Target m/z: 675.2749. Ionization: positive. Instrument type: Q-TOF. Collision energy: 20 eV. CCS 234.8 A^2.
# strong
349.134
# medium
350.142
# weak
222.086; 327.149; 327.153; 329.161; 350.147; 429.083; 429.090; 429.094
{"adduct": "[2M+Na]+", "neutral_mass": "326.1442", "formula": "C16H20F2N2O3"}
